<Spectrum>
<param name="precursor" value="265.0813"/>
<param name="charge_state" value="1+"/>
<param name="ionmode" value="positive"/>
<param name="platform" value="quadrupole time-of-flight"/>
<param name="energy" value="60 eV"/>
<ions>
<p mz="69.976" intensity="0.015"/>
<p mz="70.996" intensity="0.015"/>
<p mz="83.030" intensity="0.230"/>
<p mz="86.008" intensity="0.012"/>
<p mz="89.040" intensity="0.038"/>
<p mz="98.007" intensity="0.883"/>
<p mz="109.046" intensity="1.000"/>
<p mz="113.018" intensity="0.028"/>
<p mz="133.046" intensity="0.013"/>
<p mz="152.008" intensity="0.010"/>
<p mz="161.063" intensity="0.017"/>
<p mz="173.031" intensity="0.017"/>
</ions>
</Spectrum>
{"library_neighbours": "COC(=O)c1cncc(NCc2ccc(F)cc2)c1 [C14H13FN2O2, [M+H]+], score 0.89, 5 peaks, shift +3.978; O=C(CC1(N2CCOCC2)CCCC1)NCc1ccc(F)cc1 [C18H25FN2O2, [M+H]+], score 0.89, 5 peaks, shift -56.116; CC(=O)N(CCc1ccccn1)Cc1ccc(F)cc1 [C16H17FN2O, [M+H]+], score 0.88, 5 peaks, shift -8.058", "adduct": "[M+H]+", "candidate_formulas": "C13H13FN2OS (+2.9 ppm), C11H18FO2PS (-3.4 ppm), C9H13FN2O6 (-6.6 ppm), C15H14ClFO (+8.7 ppm); 33 CHNOPSFCl formulas within 10 ppm", "formula": "C13H13FN2OS", "fragments": "109.046 C7H6F+", "groups": "amide; benzene ring; thiazole; aryl fluoride", "smiles": "CCNC(=O)c1cnc(Cc2ccc(F)cc2)s1"}
